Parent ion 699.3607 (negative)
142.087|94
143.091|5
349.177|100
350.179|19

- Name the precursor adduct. [2M-H]-
- Deduce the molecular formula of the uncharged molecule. C18H26N2O5
- Interpreted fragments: 349.177 C18H25N2O5-; 142.087 C7H12NO2-
- Which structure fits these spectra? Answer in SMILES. COc1ccc(OC)c(CCNC(=O)N2CCC(C)C(C(=O)O)C2)c1
- Compound: 1-{[2-(2,5-dimethoxyphenyl)ethyl]carbamoyl}-4-methylpiperidine-3-carboxylic acid
- Instrument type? Bruker timsTOF Pro 2
- Energy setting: 20/40/60 eV combined
- Collision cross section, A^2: 267.6
